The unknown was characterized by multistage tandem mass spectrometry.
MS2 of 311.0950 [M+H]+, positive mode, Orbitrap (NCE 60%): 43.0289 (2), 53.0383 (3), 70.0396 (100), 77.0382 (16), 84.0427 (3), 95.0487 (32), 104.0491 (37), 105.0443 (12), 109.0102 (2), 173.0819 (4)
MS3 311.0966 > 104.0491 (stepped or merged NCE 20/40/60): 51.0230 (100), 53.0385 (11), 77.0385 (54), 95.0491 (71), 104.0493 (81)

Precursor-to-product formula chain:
C16H15N4OS+ -(C9H9N3OS)-> C7H6N+
- Molecular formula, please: C16H14N4OS
- Exam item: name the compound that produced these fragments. 2-phenyl-2-(phenylsulfanyl)-N-(4H-1,2,4-triazol-4-yl)acetamide
- Structure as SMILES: O=C(Nn1cnnc1)C(Sc1ccccc1)c1ccccc1
